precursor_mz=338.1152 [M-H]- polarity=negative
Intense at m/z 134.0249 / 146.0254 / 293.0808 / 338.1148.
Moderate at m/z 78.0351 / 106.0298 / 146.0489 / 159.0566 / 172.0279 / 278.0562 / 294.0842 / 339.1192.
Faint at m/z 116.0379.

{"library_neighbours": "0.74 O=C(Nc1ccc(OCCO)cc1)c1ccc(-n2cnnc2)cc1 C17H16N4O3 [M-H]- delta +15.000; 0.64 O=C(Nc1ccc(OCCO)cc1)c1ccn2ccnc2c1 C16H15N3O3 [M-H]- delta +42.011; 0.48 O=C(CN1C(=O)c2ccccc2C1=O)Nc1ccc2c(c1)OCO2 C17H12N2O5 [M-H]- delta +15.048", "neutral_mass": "339.1219", "candidate_formulas": "C10H19ClFN7O3 (+0.8 ppm), C18H17N3O4 (+1.7 ppm), C9H22N7O3PS (-5.2 ppm), C13H15F2N7O2 (-9.0 ppm), C14H13N9O2 (+9.6 ppm); 60 CHNOPSFCl formulas within 10 ppm", "formula": "C18H17N3O4", "groups": "amide; alcohol; benzene ring", "smiles": "Cc1noc(-c2ccccc2C(=O)Nc2ccc(OCCO)cc2)n1", "instrument": "Bruker timsTOF Pro 2", "collision_energy": "20/40/60 eV combined", "ccs": "185.8"}
